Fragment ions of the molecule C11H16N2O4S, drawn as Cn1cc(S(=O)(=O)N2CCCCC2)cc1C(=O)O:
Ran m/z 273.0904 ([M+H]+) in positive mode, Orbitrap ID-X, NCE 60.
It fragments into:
- +++, >30%: 84.0804 [C5H10N+]	140.0338
- ++, 5-30%: 42.0337 [C2H4N+]	78.0335 [C5H4N+]	80.0491 [C5H6N+]	124.0389 [C6H6NO2+]
- +, <5%: 56.0492 [C3H6N+]
